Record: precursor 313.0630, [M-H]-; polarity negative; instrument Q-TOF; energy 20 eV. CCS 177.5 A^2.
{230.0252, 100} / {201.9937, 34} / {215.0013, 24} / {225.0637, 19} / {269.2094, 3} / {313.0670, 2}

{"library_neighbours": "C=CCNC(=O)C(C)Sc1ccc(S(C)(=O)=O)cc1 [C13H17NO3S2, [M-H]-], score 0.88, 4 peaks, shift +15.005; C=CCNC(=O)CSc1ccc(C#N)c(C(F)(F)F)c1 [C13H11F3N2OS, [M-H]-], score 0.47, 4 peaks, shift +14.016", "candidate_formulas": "C14H13F3N2OS (+0.7 ppm), C10H16ClF5O3 (-1.7 ppm), C13H24Cl2S2 (+2.0 ppm), C8H15FN4O6S (+2.0 ppm); 73 CHNOPSFCl formulas within 10 ppm", "formula": "C14H13F3N2OS", "precursor_ion": "C14H12F3N2OS-", "fragments": "230.0252 C10H7F3NS-; 215.0013 C9H4F3NS-; 201.9937 C8H3F3NS-", "smiles": "CC(Sc1ccc(C#N)c(C(F)(F)F)c1)C(=O)NC1CC1"}
